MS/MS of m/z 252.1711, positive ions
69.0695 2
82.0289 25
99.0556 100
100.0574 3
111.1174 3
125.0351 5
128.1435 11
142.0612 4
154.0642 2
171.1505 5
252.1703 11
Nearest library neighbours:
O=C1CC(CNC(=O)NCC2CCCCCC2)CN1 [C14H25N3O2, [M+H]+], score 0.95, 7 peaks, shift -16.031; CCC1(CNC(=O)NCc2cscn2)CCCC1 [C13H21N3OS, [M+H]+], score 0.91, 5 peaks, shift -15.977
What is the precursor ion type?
[M+H-H2O]+
Formulas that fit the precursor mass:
C13H23N3O3 (+1.7 ppm), C11H20FN7 (-7.6 ppm), C13H23F4N (-8.4 ppm); 8 CHNOPSFCl formulas within 10 ppm
What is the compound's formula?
C13H23N3O3
What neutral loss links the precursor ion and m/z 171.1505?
C4H3NO
RDBE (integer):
4
Functional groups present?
alcohol, urea
SMILES:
CCCC(O)(CCC)CNC(=O)Nc1cc(C)no1
MS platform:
Bruker timsTOF Pro 2
Which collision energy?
20 eV
CCS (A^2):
163.1
